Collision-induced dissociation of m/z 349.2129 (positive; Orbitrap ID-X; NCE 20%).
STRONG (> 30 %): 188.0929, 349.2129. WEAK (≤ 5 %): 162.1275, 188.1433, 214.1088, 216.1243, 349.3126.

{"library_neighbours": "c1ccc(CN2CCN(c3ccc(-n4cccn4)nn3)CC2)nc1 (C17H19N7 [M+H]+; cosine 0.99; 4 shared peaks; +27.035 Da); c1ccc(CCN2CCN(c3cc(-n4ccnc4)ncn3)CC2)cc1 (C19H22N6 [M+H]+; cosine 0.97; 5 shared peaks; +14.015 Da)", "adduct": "[M+H]+", "candidate_formulas": "C20H24N6 (-1.8 ppm), C22H27F3 (-2.5 ppm), C17H33FN2S2 (-3.7 ppm); 13 CHNOPSFCl formulas within 5 ppm", "formula": "C20H24N6", "precursor_ion": "C20H25N6+", "fragments": "188.0929 C9H10N5+", "smiles": "c1cccc(CCCN2CCN(c3cc(-n4cccn4)ncn3)CC2)c1", "name": "4-[4-(3-phenylpropyl)piperazin-1-yl]-6-(1H-pyrazol-1-yl)pyrimidine"}
